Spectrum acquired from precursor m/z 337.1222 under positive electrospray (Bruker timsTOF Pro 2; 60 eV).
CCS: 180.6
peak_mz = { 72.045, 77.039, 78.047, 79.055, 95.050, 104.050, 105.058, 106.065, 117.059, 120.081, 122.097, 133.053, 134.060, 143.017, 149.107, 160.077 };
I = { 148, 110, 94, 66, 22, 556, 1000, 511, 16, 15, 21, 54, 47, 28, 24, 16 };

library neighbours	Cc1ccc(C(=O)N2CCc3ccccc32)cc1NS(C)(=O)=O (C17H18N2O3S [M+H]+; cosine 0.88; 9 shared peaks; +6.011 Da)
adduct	[M+H]+
formula	C16H20N2O4S
smiles	Cc1ccc(C(=O)N(C)C)cc1NS(=O)(=O)c1cc(C)oc1C
name	3-(2,5-dimethylfuran-3-sulfonamido)-N,N,4-trimethylbenzamide
